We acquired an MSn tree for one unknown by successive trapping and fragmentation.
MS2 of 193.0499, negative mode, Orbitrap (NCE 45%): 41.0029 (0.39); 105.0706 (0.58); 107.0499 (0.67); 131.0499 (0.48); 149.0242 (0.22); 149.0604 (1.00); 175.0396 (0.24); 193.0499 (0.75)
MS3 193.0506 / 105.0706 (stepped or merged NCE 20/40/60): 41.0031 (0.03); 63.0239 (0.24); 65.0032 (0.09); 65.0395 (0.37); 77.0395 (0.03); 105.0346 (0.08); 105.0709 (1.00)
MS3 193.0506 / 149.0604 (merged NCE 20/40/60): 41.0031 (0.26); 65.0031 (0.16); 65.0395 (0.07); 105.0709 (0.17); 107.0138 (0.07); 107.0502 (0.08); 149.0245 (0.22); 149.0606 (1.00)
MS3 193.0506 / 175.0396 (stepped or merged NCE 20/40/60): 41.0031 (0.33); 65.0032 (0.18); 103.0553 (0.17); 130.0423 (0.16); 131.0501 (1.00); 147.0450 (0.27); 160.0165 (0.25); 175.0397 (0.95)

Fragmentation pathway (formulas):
C10H9O4-, minus C2O4 gives C8H9-
C10H9O4-, minus CO2 gives C9H9O2-
C10H9O4-, minus H2O gives C10H7O3-
Adduct	[M-H]-
Formula	C10H10O4
Np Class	Shikimates and Phenylpropanoids > Coumarins
Smiles	CC1Cc2cc(O)cc(O)c2C(=O)O1
Name	6-Hydroxymellein
